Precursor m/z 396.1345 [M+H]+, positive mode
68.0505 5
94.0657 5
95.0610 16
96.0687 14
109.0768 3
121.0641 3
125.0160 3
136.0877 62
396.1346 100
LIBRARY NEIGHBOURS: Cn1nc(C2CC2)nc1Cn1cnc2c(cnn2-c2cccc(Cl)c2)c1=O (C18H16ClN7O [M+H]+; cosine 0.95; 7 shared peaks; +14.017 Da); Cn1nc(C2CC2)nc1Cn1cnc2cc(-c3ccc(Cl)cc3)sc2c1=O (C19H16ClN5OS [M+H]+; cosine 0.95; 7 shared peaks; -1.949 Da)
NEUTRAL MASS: 395.1261
FORMULA: C19H18ClN7O
PRECURSOR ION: C19H19ClN7O+
FRAGMENTS: 136.0877 C7H10N3+
SMILES: Cn1nc(C2CC2)nc1Cn1cnc2c(cnn2Cc2ccc(Cl)cc2)c1=O
INSTRUMENT: Bruker timsTOF Pro 2
COLLISION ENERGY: 20/40/60 eV combined
CCS: 201.4
